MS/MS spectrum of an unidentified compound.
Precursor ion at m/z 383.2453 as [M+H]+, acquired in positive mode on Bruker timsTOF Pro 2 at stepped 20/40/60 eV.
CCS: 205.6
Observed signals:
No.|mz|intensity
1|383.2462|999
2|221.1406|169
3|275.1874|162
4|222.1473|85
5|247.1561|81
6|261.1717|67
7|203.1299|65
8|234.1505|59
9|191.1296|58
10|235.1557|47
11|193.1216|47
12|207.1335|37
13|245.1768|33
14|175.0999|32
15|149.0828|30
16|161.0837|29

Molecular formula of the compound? C22H30N4O2
Identify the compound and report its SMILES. C1CN(c2cc(N3CCCC(CO)C3)ncn2)CCC1Oc1ccc(C)cc1
